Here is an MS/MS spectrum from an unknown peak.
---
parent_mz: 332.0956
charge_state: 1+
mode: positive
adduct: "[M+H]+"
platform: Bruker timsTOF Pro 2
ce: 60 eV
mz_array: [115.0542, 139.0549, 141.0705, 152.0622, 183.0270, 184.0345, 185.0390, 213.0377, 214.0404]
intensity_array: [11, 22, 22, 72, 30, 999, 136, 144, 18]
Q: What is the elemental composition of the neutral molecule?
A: C17H17NO4S
Q: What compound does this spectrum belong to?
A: 2-hydroxy-2-methyl-3-{[2-(phenylsulfanyl)phenyl]formamido}propanoic acid
Q: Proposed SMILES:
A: c1(C(=O)NCC(C)(O)C(=O)O)ccccc1Sc1ccccc1
